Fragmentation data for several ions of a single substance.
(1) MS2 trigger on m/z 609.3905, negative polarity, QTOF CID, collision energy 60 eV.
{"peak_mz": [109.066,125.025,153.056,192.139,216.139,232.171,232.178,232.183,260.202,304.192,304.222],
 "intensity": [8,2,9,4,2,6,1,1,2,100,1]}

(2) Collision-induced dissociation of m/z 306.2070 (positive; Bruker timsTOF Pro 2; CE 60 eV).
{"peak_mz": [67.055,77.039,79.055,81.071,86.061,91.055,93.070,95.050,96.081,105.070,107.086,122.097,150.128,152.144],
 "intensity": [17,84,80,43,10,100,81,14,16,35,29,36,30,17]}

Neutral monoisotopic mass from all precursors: 305.1989 from 609.3905 as [2M-H]-; 305.1997 from 306.2070 as [M+H]+.
Write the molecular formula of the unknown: C18H27NO3. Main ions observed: from the [M+H]+ precursor, 93.070 C7H9+, 91.055 C7H7+, 81.071 C6H9+, 79.055 C6H7+, 77.039 C6H5+. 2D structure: O=C(O)CC1(CC(=O)N2CCCC3(CC=CCC3)C2)CCC1.
